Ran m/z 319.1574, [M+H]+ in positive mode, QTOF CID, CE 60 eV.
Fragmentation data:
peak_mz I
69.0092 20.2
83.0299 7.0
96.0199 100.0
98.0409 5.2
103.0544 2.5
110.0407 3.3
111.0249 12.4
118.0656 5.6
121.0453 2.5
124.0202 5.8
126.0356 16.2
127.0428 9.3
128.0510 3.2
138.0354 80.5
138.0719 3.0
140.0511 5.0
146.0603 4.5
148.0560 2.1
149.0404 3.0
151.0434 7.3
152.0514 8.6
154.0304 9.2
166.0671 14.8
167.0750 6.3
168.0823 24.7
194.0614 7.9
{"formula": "C16H19FN4O2", "rdbe": "9", "smiles": "CC1CN(C(=O)c2ncn(C(C)(C)C)n2)c2cccc(F)c2O1"}
